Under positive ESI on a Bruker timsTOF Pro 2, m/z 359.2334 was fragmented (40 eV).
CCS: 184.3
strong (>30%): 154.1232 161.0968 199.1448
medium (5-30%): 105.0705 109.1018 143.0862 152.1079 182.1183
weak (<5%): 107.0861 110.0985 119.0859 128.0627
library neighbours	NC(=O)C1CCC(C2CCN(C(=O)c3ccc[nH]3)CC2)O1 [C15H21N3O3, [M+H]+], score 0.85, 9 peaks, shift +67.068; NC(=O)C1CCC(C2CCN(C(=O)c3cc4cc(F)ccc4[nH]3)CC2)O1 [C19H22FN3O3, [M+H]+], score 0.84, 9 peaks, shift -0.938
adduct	[M+H]+
candidate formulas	C21H30N2O3 (+1.3 ppm), C19H27FN6 (-5.6 ppm), C21H33ClF2 (+6.2 ppm), C18H31F5O (-9.4 ppm); 29 CHNOPSFCl formulas within 10 ppm
formula	C21H30N2O3
smiles	Cc1ccc(CCCC(=O)N2CCC(C3CCC(C(N)=O)O3)CC2)cc1
